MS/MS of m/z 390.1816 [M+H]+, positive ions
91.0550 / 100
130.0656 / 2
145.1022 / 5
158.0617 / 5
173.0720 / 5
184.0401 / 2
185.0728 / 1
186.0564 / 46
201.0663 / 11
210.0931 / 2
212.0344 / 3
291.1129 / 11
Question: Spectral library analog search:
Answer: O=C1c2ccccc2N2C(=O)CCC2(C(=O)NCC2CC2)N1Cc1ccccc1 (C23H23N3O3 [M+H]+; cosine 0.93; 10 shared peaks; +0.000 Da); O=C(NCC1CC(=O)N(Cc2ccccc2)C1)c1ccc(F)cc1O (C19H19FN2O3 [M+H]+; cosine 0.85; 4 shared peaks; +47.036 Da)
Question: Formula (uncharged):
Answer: C23H23N3O3
Question: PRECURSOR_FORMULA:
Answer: C23H24N3O3+
Question: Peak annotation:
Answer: 291.1129 C18H15N2O2+; 201.0663 C11H9N2O2+; 186.0564 C11H8NO2+; 173.0720 C10H9N2O+; 158.0617 C10H8NO+; 91.0550 C7H7+
Question: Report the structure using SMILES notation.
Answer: N(CC(=C)C)C(=O)C12CCC(=O)N1c1ccccc1C(=O)N2Cc1ccccc1
Question: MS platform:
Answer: Bruker timsTOF Pro 2
Question: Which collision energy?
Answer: 40 eV
Question: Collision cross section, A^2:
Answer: 188.8
